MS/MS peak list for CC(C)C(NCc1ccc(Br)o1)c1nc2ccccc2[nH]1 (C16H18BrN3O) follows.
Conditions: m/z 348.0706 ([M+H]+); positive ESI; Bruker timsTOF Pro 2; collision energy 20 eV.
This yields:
348.071=17.0 C16H19BrN3O+
331.045=17.4 C16H16BrN2O+
276.997=2.3
268.145=2.5 C16H18N3O+
230.018=15.1 C9H13BrNO+
202.135=2.7 C12H16N3+
197.072=7.4
173.108=62.3 C11H13N2+
158.945=100.0 C5H4BrO+
130.950=3.9 C4H4Br+
119.061=25.1 C7H7N2+
CCS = 167.3
